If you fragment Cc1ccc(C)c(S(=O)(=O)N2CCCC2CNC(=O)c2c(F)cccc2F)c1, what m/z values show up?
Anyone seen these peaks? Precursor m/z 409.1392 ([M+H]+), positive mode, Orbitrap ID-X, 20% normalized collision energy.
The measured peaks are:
(409.1390,100);(252.1053,69);(224.0882,9);(223.1043,11);(198.0583,37);(169.0319,9);(158.0411,6);(84.0806,19)
